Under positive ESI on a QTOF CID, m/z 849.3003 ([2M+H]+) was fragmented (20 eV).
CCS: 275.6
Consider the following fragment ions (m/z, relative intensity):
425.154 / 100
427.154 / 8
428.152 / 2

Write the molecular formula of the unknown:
C23H24N2O4S
